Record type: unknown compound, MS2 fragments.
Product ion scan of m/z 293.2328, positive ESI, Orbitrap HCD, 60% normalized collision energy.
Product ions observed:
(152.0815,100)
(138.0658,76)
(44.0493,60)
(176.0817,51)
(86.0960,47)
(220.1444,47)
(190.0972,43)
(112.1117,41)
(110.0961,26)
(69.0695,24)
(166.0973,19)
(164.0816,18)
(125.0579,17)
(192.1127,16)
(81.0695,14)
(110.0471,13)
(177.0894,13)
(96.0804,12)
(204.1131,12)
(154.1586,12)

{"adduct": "[M+H]+", "formula": "C16H28N4O", "smiles": "COc1c(C)ncnc1N1CCC(CN(C)C(C)C)CC1"}
